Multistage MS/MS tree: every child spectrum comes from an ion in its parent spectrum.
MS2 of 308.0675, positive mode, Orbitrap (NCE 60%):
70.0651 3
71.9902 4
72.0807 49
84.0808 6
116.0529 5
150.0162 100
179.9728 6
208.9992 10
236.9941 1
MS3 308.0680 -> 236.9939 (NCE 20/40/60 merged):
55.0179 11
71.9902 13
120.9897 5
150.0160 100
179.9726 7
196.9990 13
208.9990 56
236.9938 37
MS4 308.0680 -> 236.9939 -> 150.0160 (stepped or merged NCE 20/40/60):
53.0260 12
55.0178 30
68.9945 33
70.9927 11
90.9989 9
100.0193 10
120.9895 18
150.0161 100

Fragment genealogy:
C11H13F3N3O2S+ -(C4H9N)-> C7H4F3N2O2S+
Selected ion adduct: [M+H]+
Proposed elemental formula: C11H12F3N3O2S
Candidate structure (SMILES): O=C(CSc1nc(=O)cc(C(F)(F)F)[nH]1)N1CCCC1
